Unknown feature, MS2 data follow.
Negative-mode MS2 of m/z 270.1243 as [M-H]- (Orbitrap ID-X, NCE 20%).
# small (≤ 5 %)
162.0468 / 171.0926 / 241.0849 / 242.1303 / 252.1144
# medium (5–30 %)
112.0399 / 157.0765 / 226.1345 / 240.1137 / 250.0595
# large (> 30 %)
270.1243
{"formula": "C15H17N3O2", "smiles": "Cc1ccc(-c2cc(C(=O)NC3(CO)CC3)[nH]n2)cc1"}
